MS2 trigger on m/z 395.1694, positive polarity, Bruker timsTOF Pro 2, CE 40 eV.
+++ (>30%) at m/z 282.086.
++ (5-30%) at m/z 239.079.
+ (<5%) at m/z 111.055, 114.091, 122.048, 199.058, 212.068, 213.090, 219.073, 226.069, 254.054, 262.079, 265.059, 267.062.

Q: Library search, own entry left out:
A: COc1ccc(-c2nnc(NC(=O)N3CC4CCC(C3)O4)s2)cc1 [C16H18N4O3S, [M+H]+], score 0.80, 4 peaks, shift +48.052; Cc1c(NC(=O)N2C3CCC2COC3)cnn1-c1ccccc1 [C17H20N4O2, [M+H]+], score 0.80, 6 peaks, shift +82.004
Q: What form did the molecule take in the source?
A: [M+H]+
Q: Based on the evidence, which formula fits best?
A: C19H21F3N4O2
Q: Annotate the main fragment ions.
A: 282.086 C13H11F3N3O+; 239.079 C12H10F3N2+
Q: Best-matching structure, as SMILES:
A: CCc1c(NC(=O)N2CC3(CCOC3)C2)cnn1-c1cccc(C(F)(F)F)c1
